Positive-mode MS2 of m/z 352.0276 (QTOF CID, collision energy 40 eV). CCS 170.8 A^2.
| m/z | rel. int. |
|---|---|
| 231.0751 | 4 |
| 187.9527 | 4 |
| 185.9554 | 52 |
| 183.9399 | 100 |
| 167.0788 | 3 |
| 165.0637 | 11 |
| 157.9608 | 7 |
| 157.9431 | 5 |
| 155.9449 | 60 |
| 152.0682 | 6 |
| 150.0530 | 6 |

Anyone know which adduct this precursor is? [M+H]+
Deduce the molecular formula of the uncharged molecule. C12H13BrF3N3O
Which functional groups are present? amide; primary amine; pyridine; piperidine; trifluoromethyl; aryl bromide
Identified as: 1-(5-bromopyridine-3-carbonyl)-6-(trifluoromethyl)piperidin-3-amine
Proposed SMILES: NC1CCC(C(F)(F)F)N(C(=O)c2cncc(Br)c2)C1
